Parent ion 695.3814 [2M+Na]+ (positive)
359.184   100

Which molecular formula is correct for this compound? C20H24N4O
Instrument: Bruker timsTOF Pro 2
Collision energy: 40 eV
CCS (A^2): 253.9
